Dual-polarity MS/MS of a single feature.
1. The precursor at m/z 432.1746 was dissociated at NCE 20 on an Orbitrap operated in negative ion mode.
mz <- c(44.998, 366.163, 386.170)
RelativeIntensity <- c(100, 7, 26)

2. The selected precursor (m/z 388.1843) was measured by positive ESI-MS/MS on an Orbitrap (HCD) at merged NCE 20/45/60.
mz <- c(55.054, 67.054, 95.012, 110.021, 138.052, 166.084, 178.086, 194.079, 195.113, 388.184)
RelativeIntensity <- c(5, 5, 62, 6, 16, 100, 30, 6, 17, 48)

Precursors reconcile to 387.1764 from 432.1746 as [M+HCOO]-; 387.1770 from 388.1843 as [M+H]+.
FORMULA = C18H24F3N3O3
FRAGMENTS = from the [M+H]+ precursor, 195.113 C10H15N2O2+, 178.086 C10H12NO2+, 166.084 C7H11F3N+, 138.052 C5H7F3N+, 95.012 C5H3O2+
SMILES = O=C(NC1CCN(C(=O)c2ccoc2)CC1)C1CCCN(CC(F)(F)F)C1
